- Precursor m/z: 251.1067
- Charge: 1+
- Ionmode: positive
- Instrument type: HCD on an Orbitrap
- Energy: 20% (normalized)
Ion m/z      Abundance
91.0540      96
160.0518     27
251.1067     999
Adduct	[M+H]+
Candidate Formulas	C17H14O2 (+0.2 ppm), C8H16FN4O2P (-0.3 ppm), C12H17F3S (-3.5 ppm), C12H15ClN4 (+3.6 ppm), C11H20Cl2N2 (-3.7 ppm); 11 CHNOPSFCl formulas within 5 ppm
Formula	C17H14O2
Fragments	91.0540 C7H7+
Name	2-(2-Phenylethyl)chromone
Smiles	C(Cc1cc(=O)c2ccccc2o1)c1ccccc1
Main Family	Thymelaeaceae
